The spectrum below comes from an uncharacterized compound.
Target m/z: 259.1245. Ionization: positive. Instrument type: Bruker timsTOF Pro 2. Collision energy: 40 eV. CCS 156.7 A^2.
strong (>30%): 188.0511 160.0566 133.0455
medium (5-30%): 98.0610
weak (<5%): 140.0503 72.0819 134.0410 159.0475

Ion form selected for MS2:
[M+H]+
Based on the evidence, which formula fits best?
C15H15FN2O
Annotation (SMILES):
O=C(c1c[nH]cc1-c1ccc(F)cc1)N1CCCC1
